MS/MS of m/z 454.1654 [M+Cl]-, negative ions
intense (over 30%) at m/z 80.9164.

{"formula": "C23H25N5O3", "instrument": "Orbitrap ID-X", "collision_energy": "stepped or merged NCE 15/20/60"}
